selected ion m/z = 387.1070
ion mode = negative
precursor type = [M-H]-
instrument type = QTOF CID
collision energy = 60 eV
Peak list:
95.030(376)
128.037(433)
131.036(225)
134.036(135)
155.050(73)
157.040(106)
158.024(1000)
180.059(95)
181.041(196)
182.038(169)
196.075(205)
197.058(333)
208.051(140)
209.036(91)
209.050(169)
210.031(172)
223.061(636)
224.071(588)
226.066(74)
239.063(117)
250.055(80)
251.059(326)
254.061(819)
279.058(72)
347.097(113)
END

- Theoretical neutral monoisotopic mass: 388.1147
- Precursor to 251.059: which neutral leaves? C6H7F3
- Neutral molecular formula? C19H15F3N4O2
- Substructure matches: amide; benzene ring; pyrazole; aryl fluoride
- Resolved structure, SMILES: Cc1[nH]nc(C(F)F)c1NC(=O)c1cccc(NC(=O)c2ccc(F)cc2)c1
